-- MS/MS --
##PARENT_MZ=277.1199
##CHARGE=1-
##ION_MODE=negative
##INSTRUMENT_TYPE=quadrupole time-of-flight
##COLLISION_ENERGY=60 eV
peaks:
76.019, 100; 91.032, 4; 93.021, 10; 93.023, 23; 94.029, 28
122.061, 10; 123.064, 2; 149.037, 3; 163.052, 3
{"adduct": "[M-H]-", "formula": "C14H18N2O4", "fragments": "94.029 C5H4NO-; 93.023 C5H3NO-; 76.019 C5H2N-", "smiles": "CCOc1ccc(C(=O)N2CCCC(C(=O)O)C2)cn1", "name": "1-(6-ethoxypyridine-3-carbonyl)piperidine-3-carboxylic acid"}
